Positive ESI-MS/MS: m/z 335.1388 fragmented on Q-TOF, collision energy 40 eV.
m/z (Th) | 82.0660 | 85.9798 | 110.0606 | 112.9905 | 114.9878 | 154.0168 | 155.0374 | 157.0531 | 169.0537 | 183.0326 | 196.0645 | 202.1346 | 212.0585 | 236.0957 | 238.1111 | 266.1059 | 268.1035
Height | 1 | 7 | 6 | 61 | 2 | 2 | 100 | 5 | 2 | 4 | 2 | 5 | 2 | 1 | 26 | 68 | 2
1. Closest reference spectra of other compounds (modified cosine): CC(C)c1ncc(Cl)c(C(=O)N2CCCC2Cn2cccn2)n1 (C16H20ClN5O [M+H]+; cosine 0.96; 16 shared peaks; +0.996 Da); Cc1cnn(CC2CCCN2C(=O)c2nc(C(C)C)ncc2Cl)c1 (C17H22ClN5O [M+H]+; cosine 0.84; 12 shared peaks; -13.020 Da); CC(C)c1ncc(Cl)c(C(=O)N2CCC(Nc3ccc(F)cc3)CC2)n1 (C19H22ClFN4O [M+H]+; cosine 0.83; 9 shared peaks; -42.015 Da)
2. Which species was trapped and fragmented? [M+H]+
3. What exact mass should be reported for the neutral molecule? 334.1309
4. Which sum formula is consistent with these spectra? C15H19ClN6O
5. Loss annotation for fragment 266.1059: C2H3N3
6. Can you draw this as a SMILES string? CC(C)c1ncc(Cl)c(C(=O)N2CCCC2Cn2ccnn2)n1
